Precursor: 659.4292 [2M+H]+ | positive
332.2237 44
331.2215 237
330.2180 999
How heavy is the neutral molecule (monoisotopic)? 329.2103
Empirical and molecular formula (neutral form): C19H27N3O2
Instrument: Bruker timsTOF Pro 2
Which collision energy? 20 eV
CCS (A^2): 248.8
